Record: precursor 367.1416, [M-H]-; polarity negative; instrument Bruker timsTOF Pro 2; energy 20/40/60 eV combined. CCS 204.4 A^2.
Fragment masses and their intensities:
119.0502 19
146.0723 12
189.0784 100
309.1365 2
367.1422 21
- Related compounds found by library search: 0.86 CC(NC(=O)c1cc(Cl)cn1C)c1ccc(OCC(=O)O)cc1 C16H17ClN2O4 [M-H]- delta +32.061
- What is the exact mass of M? 368.1485
- Predicted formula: C19H20N4O4
- Assign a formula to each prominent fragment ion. 189.0784 C9H9N4O-; 146.0723 C8H8N3-; 119.0502 C8H7O-
- Loss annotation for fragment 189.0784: C10H10O3
- Functional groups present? carboxylic acid, amide, benzene ring, pyrazole, pyrimidine
- Proposed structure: Cc1cc2ncc(C(=O)NC(C)c3ccc(OCC(=O)O)cc3)c(C)n2n1
